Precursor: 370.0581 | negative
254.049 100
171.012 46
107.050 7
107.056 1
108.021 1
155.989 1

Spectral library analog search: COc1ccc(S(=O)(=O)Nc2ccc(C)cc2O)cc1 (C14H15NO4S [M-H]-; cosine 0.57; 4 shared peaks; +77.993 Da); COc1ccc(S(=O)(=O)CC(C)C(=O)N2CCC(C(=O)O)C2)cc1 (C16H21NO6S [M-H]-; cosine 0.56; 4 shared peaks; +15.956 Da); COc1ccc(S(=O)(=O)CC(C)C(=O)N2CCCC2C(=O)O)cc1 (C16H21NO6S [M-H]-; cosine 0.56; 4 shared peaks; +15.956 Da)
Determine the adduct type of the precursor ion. [M+HCOO]-
Formulas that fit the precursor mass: C12H14F3NO4S (+1.0 ppm), C11H12FN7S2 (+5.9 ppm), C9H14Cl2FN7O (-6.8 ppm); 75 CHNOPSFCl formulas within 10 ppm
Which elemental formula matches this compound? C12H14F3NO4S
Degrees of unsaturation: 5
Resolved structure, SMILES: COc1ccc(S(=O)(=O)N2CCC(O)(C(F)(F)F)C2)cc1
Which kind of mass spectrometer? Bruker timsTOF Pro 2
Energy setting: 20/40/60 eV combined
CCS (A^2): 168.5
